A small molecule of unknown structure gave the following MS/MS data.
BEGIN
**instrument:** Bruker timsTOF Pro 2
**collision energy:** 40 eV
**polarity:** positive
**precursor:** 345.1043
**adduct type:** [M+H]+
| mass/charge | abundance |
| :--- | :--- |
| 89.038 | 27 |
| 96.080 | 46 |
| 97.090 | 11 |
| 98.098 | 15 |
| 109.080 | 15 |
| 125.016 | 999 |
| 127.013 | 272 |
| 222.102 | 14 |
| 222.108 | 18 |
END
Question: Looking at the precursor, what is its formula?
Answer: C15H22ClN2O3S+
Question: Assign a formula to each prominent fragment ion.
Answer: 125.016 C7H6Cl+; 96.080 C6H10N+
Question: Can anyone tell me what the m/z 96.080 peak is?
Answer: C6H10N+
Question: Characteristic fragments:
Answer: 125.016 = chlorobenzyl
Question: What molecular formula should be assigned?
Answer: C15H21ClN2O3S
Question: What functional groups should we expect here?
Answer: amide, sulfonamide, benzene ring, piperidine, aryl chloride
Question: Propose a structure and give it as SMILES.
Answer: N(CC1CCN(S(=O)(=O)Cc2ccccc2Cl)CC1)C(C)=O
